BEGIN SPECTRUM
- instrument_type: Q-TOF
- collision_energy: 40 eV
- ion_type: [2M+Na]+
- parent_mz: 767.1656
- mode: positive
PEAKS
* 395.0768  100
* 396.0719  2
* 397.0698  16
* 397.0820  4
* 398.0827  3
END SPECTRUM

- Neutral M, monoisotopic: 372.0877
- Which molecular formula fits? C19H17ClN2O4
- Assign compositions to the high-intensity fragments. 395.0768 C19H17ClN2NaO4+
